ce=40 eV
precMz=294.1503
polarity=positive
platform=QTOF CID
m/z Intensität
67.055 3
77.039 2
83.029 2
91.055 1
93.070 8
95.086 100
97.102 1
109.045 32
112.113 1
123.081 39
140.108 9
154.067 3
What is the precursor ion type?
[M+H]+
Neutral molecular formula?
C16H20FNO3
What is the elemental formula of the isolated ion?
C16H21FNO3+
Identify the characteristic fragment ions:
109.045 = fluorobenzyl
Can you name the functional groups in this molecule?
carboxylic acid, amide, benzene ring, aryl fluoride
Predicted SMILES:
O=C(Cc1ccc(F)cc1)NC1CCCCCC1C(=O)O
